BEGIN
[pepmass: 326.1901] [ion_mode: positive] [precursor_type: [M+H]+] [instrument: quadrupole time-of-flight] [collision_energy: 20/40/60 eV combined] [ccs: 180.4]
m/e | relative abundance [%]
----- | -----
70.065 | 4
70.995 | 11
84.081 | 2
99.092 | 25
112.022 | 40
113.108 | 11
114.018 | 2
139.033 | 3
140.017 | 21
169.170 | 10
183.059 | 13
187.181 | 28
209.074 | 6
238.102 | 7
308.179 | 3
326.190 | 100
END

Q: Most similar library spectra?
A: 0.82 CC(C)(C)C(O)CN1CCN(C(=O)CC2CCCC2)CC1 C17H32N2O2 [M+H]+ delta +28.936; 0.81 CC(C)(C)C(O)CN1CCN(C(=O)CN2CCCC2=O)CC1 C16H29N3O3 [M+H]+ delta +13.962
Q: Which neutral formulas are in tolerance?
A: C24H23N (-0.7 ppm), C16H27N3O2S (+1.3 ppm), C13H29Cl2N5 (+8.7 ppm); 26 CHNOPSFCl formulas within 10 ppm
Q: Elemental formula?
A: C16H27N3O2S
Q: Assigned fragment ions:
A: 187.181 C10H23N2O+; 183.059 C8H11N2OS+; 140.017 C6H6NOS+; 112.022 C5H6NS+; 99.092 C5H11N2+
Q: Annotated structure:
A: Cc1nc(CC(=O)N2CCN(CC(O)C(C)(C)C)CC2)cs1
